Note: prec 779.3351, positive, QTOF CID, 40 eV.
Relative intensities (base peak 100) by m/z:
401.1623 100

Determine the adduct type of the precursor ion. [2M+Na]+
Best-fit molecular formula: C18H26N4O3S
